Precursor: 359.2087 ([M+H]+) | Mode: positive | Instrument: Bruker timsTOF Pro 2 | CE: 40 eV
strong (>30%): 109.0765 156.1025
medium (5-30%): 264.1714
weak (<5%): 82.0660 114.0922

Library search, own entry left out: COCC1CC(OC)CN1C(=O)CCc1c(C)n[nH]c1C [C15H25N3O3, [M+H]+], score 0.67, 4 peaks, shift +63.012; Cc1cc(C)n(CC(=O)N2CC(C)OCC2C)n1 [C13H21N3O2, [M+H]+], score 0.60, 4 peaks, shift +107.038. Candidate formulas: C12H26N10OS (+0.7 ppm), C19H26N4O3 (+2.6 ppm), C15H31FO8 (+3.1 ppm), C16H30N4O3S (-6.8 ppm); 43 CHNOPSFCl formulas within 10 ppm. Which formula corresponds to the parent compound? C19H26N4O3. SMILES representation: COC1CC(COc2cccnc2)N(C(=O)CCc2c(C)n[nH]c2C)C1.
